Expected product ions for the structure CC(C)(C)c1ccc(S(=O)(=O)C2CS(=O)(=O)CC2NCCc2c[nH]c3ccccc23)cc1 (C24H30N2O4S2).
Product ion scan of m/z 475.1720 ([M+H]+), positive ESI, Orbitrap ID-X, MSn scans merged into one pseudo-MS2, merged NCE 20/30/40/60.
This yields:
ProductMz Abund
144.081 100
115.054 27
143.073 17
132.081 17
117.070 17
91.054 15
117.057 12
89.039 7
475.173 5
77.039 4
155.060 4
65.039 4
145.065 4
63.023 4
90.046 3
116.062 3
126.046 3
142.065 2
344.098 2
127.054 2
